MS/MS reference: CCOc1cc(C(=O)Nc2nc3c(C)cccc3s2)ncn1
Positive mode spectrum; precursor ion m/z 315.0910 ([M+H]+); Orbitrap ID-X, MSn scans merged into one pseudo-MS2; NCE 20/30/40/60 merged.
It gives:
45.0448 (5); 56.0494 (5); 68.0130 (41); 70.0287 (19); 95.0240 (9); 97.0396 (33); 136.0215 (6); 148.0215 (5); 164.0164 (7); 165.0481 (12); 175.0325 (6); 191.0273 (35); 193.0430 (5); 215.0274 (11); 260.0485 (25); 269.0490 (6); 287.0596 (100); 315.0909 (90)
